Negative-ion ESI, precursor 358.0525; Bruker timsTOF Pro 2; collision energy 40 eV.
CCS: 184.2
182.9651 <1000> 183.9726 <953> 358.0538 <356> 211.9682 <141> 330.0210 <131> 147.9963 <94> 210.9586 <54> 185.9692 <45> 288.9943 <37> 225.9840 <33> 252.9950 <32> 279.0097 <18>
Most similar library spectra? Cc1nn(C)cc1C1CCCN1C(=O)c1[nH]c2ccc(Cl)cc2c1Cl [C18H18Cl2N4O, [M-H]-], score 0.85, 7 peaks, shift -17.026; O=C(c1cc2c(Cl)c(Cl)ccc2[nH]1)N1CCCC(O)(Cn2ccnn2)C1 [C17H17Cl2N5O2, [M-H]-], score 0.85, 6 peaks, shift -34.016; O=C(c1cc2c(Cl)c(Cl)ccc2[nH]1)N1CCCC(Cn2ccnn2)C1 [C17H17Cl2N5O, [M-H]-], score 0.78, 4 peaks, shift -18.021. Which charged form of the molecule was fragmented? [M-H]-. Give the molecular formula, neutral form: C18H15Cl2N3O. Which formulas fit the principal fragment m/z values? 330.0210 C16H10Cl2N3O-, 211.9682 C9H4Cl2NO-, 183.9726 C8H4Cl2N-, 182.9651 C8H3Cl2N-, 147.9963 C8H3ClN-. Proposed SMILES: O=C(c1cc2c(Cl)c(Cl)ccc2[nH]1)N1CCCC1c1ccncc1.
